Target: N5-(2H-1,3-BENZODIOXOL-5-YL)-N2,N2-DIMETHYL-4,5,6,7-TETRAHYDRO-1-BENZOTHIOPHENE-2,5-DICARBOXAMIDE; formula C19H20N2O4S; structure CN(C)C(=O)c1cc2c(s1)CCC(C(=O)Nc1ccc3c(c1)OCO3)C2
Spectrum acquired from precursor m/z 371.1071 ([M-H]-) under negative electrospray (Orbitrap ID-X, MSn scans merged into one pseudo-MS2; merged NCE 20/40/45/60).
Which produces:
strong (>30%): 134.025 135.027 208.080 371.107
medium (5-30%): 41.998 78.035 106.030 107.037 108.045 136.040 163.022 343.113
weak (<5%): 56.980 118.030 133.012 160.040 206.064 234.060 298.091 325.102
